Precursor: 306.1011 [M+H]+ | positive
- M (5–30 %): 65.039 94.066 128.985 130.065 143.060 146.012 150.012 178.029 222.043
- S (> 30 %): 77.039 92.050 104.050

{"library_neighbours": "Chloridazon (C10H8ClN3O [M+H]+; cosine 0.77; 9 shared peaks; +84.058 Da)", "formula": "C15H16ClN3O2", "precursor_ion": "C15H17ClN3O2+", "fragments": "222.043 C10H9ClN3O+, 146.012 C4H5ClN3O+, 143.060 C9H7N2+, 77.039 C6H5+, 65.039 C5H5+", "smiles": "O=c1c(Cl)c(NCC2CCCO2)cnn1-c1ccccc1", "name": "4-chloro-5-{[(oxolan-2-yl)methyl]amino}-2-phenyl-2,3-dihydropyridazin-3-one", "instrument": "Bruker timsTOF Pro 2", "collision_energy": "60 eV", "ccs": "169.1"}
